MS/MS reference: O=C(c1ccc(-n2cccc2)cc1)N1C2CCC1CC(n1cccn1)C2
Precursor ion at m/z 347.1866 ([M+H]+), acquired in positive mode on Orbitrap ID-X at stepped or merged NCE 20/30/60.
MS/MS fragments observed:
strong (>30%): 142.065 [C10H8N+] 170.060 [C11H8NO+]
medium (5-30%): 115.054 347.186 [C21H23N4O+]
weak (<5%): 118.065 [C8H8N+] 160.075 279.149 [C18H19N2O+]
